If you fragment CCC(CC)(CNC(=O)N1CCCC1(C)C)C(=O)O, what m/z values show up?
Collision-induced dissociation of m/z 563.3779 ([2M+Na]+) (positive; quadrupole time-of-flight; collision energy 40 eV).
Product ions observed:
118.087 : 3 [C5H12NO2+]
122.094 : 3 [C6H13NNa+]
194.080 : 40 [C8H13NNaO3+]
293.183 : 100 [C14H26N2NaO3+]
Ion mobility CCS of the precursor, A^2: 238.9
